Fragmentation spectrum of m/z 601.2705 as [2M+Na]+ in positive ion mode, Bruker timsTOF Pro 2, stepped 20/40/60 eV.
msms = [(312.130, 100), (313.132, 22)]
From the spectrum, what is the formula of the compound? C13H18F3N3O
